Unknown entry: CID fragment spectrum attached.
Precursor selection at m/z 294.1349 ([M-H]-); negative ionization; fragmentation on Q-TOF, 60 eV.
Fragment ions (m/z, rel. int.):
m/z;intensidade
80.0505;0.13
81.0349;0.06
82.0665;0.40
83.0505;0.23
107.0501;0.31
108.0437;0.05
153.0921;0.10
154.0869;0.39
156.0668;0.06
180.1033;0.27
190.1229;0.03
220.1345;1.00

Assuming [M-H]-, what neutral mass results? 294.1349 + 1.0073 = 295.1422 Da.
Taking C15H21NO5 from the 19 candidates at 10 ppm (+0.7 ppm error, RDBE 6).
Key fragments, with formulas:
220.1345 C13H18NO2-, loss of C2H2O3
180.1033 C10H14NO2-, loss of C5H6O3
154.0869 C8H12NO2-, loss of C7H8O3
153.0921 C9H13O2-, loss of C6H7NO3
107.0501 C7H7O-, loss of C8H13NO4
83.0505 C5H7O-, loss of C10H13NO4
82.0665 C5H8N-, loss of C10H12O5
81.0349 C5H5O-, loss of C10H15NO4
80.0505 C5H6N-, loss of C10H14O5
Substructure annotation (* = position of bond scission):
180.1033 *CN(C*)C(=O)C1OCC2CCCC21
154.0869 *N(*)C(=O)C1OCC2CCCC21
We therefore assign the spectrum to O=C(C1OCC2CCCC21)N1CC2COCC2(C(=O)O)C1, a compound of formula C15H21NO5.
